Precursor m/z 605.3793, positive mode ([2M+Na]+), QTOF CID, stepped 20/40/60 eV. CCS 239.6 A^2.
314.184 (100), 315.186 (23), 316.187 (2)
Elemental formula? C16H25N3O2.
